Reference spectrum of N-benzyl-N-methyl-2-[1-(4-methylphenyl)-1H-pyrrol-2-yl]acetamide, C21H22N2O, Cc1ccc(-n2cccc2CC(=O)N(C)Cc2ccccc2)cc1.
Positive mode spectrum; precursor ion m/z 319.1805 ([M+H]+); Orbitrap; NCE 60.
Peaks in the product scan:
strong (>30%): 91.0538 [C7H7+] 170.0962 [C12H12N+]
medium (5-30%): 128.0617 154.0648 [C11H8N+] 155.0725 [C11H9N+]
weak (<5%): 143.0852 168.0805 [C12H10N+]
